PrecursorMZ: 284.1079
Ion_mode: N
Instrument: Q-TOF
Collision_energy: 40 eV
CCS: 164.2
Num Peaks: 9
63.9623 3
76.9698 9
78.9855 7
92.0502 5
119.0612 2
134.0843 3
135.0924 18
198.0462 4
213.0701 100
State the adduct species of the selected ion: [M-H]-
Write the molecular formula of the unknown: C12H19N3O3S
Report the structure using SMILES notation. CCNC(=O)NC(C)c1ccccc1NS(C)(=O)=O
